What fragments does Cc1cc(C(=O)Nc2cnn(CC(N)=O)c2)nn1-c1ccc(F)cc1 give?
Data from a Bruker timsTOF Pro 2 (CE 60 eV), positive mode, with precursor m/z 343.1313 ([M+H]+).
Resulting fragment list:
95.030 4
101.039 3
107.030 15
121.046 5
128.050 5
133.033 9
134.041 35
136.056 4
146.041 3
148.056 16
155.062 3
160.044 100
173.051 6
174.059 8
175.067 5
203.062 43
